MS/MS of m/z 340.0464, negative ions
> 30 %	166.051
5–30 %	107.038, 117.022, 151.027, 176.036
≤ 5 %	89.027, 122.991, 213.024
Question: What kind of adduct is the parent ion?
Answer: [M-H]-
Question: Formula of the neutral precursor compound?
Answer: C15H13F2NO4S
Question: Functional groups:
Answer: ester; amide; methoxy; benzene ring; thiophene
Question: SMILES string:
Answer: COC(=O)c1ccc(NC(=O)Cc2ccsc2)c(OC(F)F)c1
Question: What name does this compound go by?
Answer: methyl 3-(difluoromethoxy)-4-[2-(thiophen-3-yl)acetamido]benzoate
Question: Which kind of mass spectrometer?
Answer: Bruker timsTOF Pro 2
Question: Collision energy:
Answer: 40 eV
Question: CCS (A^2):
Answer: 176.2
